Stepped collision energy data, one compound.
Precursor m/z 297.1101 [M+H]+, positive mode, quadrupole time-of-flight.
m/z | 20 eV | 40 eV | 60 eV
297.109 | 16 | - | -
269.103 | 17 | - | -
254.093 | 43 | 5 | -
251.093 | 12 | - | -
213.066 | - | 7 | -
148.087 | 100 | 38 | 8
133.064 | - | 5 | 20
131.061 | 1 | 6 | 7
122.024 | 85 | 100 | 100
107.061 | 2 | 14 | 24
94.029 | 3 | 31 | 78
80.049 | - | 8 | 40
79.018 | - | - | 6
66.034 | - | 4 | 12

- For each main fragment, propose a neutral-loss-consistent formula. 122.024 C6H4NO2+; 94.029 C5H4NO+; 80.049 C5H6N+; 66.034 C4H4N+
- Suggest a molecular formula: C14H12N6O2
- Annotation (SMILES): c1[nH]c(=O)ccc1C(=O)Nc1cccc(-n2nnnc2C)c1
